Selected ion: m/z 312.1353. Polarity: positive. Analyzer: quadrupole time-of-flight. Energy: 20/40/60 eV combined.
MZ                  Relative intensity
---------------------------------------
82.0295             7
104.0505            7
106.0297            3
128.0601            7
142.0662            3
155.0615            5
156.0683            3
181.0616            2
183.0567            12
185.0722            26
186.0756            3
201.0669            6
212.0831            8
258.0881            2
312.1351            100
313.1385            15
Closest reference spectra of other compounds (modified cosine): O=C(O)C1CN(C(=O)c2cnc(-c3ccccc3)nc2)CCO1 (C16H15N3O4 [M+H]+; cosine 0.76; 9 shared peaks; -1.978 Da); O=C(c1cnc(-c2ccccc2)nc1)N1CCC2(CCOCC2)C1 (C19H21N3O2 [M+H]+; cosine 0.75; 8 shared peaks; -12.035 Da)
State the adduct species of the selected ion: [M+H]+
Formula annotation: C17H17N3O3
Precursor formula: C17H18N3O3+
Please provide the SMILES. O=C(O)CN(C(=O)c1cnc(-c2ccccc2)nc1)C1CCC1
